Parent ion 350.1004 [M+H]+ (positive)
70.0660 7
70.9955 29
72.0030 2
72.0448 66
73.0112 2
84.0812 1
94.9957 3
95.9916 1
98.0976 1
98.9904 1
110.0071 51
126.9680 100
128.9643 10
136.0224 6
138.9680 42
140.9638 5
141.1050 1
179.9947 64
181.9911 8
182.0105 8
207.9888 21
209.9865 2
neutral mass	349.0919
formula	C16H19N3O2S2
smiles	Cc1nc(-c2cccs2)sc1C(=O)N1CCCC1C(=O)N(C)C
name	N,N-dimethyl-1-[4-methyl-2-(thiophen-2-yl)-1,3-thiazole-5-carbonyl]pyrrolidine-2-carboxamide
instrument	Bruker timsTOF Pro 2
collision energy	60 eV
ccs	183.2
